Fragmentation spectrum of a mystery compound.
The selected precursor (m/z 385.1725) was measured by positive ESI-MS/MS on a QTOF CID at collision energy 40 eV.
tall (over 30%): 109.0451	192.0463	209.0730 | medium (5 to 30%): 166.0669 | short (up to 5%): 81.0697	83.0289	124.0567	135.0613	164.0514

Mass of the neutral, [M+H]+ basis: 385.1725 - 1.0073 = 384.1652 Da
Formula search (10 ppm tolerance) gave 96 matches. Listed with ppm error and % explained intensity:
C22H22F2N2O2 +0.8 ppm, 100%
C15H22F2N8S -1.0 ppm, 100%
C17H25F5N2S -1.7 ppm, 100%
C19H23F3N2O3 -2.2 ppm, 100%
C17H23ClF2N6 +3.0 ppm, 100%
Although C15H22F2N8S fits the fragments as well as C22H22F2N2O2 does, the formula is C22H22F2N2O2 (+0.8 ppm, RDBE 12).
Top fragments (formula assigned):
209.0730 C10H10FN2O2+, loss of C12H13F
192.0463 C10H7FNO2+, loss of C12H16FN
109.0451 C7H6F+, loss of C15H17FN2O2; fluorobenzyl
81.0697 C6H9+, loss of C16H14F2N2O2
Give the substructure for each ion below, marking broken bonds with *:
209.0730 *NC(=O)c1cc2c(cc1F)NC(=O)CC2
192.0463 *C(=O)c1cc2c(cc1F)NC(=O)CC2
81.0697 *CC1(*)CCCC1
The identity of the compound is O=C1CCc2cc(C(=O)NCC3(c4ccc(F)cc4)CCCC3)c(F)cc2N1, formula C22H22F2N2O2.
